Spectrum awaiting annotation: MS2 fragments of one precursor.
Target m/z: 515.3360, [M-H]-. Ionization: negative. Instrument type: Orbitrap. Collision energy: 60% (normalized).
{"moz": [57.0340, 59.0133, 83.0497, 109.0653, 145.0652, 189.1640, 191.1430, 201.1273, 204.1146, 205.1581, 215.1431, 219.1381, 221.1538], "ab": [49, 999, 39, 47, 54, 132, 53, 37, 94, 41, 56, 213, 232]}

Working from [M-H]-: M = 515.3360 + 1.0073 = 516.3433 Da.
52 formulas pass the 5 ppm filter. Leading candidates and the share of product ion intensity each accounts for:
C29H47F3O4 +1.2 ppm, 100%
C27H44N6O4 +1.7 ppm, 100%
C32H46F2O3 +3.4 ppm, 100%
C31H48O6 -3.5 ppm, 100%
Tied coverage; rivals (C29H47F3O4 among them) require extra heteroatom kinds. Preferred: C31H48O6, -3.5 ppm, RDBE 8.
Main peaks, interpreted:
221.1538 C14H21O2-, loss of C17H26O4
219.1381 C14H19O2-, loss of C17H28O4
215.1431 C15H19O-, loss of C16H28O5
204.1146 C13H16O2-, loss of C18H31O4
189.1640 C14H21-, loss of C17H26O6
145.0652 C10H9O-, loss of C21H38O5
59.0133 C2H3O2-, loss of C29H44O4; acetate or sugar cross-ring ion
Annotated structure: fusidic acid (C31H48O6), CC1C(O)CCC2(C)C1CCC1(C)C2C(O)CC2C(=C(CCC=C(C)C)C(=O)O)C(OC(C)=O)CC21C
Biosynthetic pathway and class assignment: Terpenoids / Triterpenoids
